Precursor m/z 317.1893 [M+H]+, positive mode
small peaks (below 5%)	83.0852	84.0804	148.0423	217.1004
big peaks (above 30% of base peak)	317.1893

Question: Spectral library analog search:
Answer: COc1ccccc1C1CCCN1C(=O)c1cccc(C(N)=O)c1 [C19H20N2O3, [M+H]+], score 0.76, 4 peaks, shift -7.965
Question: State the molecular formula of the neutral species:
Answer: C15H28N2O3S
Question: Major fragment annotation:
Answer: 217.1004 C9H17N2O2S+
Question: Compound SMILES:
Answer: O=S(=O)(C1CCCCC1)N1CCC(N2CCOCC2)CC1
Question: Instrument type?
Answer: Orbitrap ID-X
Question: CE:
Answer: 20% (normalized)
